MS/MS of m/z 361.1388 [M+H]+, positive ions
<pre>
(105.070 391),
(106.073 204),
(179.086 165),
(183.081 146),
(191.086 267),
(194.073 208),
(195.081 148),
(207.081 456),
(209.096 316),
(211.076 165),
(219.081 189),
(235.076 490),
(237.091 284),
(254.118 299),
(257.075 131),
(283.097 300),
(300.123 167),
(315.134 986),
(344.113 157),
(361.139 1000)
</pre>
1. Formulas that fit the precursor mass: C15H24ClF3O4 (0.0 ppm), C18H20N2O6 (-1.7 ppm), C10H23F2N6O2PS (+1.8 ppm), C9H19F3N8O2S (+3.2 ppm), C11H17F5N6O2 (-5.0 ppm); 46 CHNOPSFCl formulas within 5 ppm
2. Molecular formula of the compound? C18H20N2O6
3. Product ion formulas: 315.134 C17H19N2O4+; 283.097 C17H15O4+; 235.076 C16H11O2+
4. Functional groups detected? carboxylic acid; phenol; primary amine; benzene ring
5. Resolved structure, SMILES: NC(Cc1ccc(O)c(-c2cc(CC(N)C(=O)O)ccc2O)c1)C(=O)O
6. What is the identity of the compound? L,L-dityrosine
7. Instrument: Orbitrap ID-X
8. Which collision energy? merged NCE 15/20/60
